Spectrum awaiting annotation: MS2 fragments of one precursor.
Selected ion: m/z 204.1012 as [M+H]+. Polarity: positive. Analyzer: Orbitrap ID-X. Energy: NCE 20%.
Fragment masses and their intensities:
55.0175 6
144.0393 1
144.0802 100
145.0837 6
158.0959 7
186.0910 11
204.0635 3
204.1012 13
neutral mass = 203.0946
neutral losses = H2O (water) to 186.0910; CH2O2 (formic acid (or H2O + CO)) to 158.0959; C2H4O2 (acetic acid) to 144.0802
formula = C12H13NO2
groups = carboxylic acid, benzene ring, indole
smiles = Cc1cccc2c(CCC(=O)O)c[nH]c12
